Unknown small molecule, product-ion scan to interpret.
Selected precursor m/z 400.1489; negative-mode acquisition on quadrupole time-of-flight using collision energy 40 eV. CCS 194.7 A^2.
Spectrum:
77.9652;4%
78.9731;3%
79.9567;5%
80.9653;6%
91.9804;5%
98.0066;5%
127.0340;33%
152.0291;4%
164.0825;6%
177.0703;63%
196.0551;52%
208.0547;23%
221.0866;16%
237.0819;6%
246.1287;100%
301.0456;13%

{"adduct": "[M-H]-", "formula": "C16H27N5O3S2", "smiles": "CNc1snc(C)c1C(=O)N1CCN(S(=O)(=O)N2CCCCCC2)CC1"}
